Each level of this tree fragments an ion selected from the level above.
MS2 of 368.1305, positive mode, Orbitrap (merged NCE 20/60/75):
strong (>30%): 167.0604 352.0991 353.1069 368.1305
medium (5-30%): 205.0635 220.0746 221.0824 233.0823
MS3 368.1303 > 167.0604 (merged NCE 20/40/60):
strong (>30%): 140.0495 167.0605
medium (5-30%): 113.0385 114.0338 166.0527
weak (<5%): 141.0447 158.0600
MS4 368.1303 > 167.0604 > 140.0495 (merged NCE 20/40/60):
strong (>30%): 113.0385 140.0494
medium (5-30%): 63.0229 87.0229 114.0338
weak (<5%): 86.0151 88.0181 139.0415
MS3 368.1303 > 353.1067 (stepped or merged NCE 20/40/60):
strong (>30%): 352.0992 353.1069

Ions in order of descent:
C22H15FN5+ -(CH3)-> C21H12FN5+
Adduct:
[M+H]+
Which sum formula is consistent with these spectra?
C22H14FN5
Can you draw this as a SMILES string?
Cc1[nH]c2ccc(F)cc2c1-c1nc2c3cccnc3c3ncccc3c2[nH]1
